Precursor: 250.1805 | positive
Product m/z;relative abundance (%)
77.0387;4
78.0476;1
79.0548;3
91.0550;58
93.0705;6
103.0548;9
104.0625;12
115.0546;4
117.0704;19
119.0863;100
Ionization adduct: [M+H]+
Possible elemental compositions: C8H23N7S (-1.4 ppm), C15H23NO2 (+1.4 ppm), C12H24FNO3 (-3.2 ppm), C10H24ClN5 (+4.8 ppm), C8H20FN7O (+7.6 ppm)
Q: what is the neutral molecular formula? C15H23NO2
Parent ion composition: C15H24NO2+
Substructure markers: 91.0550 = benzyl/tropylium; 77.0387 = phenyl
Propose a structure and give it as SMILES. O1CCC(O)(CNCc2ccc(CC)cc2)C1C
Which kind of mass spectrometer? Bruker timsTOF Pro 2
CE: 40 eV
CCS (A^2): 163.4
